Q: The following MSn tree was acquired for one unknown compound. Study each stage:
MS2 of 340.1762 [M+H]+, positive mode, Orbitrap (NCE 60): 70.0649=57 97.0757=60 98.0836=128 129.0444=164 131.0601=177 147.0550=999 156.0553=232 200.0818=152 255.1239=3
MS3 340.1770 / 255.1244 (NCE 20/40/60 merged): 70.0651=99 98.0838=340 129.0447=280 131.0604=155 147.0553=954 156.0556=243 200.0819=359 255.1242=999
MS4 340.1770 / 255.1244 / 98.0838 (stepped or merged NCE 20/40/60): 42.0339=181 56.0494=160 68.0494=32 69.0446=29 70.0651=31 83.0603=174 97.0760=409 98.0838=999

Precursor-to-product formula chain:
C18H22N5O2+, minus C4H7NO gives C14H15N4O+, minus C9H5N2O gives C5H10N2+
Composition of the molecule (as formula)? C18H21N5O2. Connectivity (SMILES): C=CCNC(=O)CN1CCN(C(=O)c2nccc3cccnc23)CC1.
